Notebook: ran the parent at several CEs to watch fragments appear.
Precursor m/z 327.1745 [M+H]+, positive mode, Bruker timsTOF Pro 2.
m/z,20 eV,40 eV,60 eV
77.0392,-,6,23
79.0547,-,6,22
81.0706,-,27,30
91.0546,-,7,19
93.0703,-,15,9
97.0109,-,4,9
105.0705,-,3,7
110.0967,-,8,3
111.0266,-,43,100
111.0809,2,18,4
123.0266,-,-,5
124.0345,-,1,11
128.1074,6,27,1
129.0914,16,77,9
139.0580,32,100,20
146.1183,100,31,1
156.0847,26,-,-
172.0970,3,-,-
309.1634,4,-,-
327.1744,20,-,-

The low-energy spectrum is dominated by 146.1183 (C7H16NO2+), the high-energy spectrum by 111.0266 (C6H7S+).
Fragments	156.0847 C8H14NS+, 146.1183 C7H16NO2+, 139.0580 C8H11S+, 129.0914 C7H13O2+, 128.1074 C7H14NO+, 124.0345 C7H8S+, 111.0809 C7H11O+, 111.0266 C6H7S+
Formula	C16H26N2O3S
Smiles	Cc1ccc(CC(C)NC(=O)NCC2(CO)CCOCC2)s1
